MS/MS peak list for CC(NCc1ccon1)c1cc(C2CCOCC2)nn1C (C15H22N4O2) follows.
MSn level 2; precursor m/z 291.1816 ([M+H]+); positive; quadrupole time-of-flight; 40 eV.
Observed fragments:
# Product m/z	Abundance %	label
79.0557	16
81.0708	26
83.0502	22	C5H7O+
91.0548	25
95.0611	58	C5H7N2+
96.0809	30
107.0860	27
108.0810	94
109.0760	27	C6H9N2+
122.0966	29
123.0923	29	C7H11N2+
125.0720	58	C6H9N2O+
134.0970	39	C9H12N+
135.0925	20	C8H11N2+
136.0997	53	C8H12N2+
137.1071	54	C8H13N2+
149.1079	69	C9H13N2+
152.1074	100
165.1021	43	C9H13N2O+
193.1340	66	C11H17N2O+
CCS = 166.5
